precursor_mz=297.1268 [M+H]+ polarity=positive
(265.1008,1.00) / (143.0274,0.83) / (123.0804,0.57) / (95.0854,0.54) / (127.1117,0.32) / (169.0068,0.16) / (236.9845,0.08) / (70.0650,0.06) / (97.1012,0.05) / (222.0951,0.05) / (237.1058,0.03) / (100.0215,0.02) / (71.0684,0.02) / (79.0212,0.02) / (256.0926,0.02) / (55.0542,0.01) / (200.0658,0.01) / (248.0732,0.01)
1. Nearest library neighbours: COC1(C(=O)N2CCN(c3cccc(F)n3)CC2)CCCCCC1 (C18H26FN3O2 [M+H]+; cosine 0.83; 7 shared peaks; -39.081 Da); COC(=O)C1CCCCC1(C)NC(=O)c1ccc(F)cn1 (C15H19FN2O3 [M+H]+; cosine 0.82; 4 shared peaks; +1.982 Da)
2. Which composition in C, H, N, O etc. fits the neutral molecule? C14H20N2O3S
3. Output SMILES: COC1(C(=O)Nc2csc(C(N)=O)c2)CCCCCC1
4. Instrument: Orbitrap ID-X
5. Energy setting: NCE 20%
